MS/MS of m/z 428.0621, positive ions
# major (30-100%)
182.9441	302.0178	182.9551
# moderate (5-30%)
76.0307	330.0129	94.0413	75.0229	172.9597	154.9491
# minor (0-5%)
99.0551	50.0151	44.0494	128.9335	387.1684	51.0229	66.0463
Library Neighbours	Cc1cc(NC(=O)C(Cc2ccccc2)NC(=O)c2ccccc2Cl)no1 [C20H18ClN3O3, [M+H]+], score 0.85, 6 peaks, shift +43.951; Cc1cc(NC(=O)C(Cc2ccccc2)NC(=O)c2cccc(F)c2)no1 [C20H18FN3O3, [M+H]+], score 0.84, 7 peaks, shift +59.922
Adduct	[M+H]+
Formula	C20H18BrN3O3
Smiles	c1c(NC(=O)C(Cc2ccccc2)NC(=O)c2ccccc2Br)noc1C
Instrument	Orbitrap ID-X, MSn scans merged into one pseudo-MS2
Collision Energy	merged NCE 15/20/40/60
